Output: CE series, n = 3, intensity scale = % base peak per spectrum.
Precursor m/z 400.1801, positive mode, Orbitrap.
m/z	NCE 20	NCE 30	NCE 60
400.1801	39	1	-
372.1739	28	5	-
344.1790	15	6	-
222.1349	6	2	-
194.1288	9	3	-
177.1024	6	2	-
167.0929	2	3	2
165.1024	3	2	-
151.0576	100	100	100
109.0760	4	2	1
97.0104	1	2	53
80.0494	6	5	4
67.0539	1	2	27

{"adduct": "[M+H]+", "fragments": "151.0576 C9H11S+, 97.0104 C5H5S+, 67.0539 C5H7+", "formula": "C20H25N5O2S", "smiles": "O=C1CCCN1Cc1cn(C2CN(C(=O)C3(c4cccs4)CCCC3)C2)nn1"}
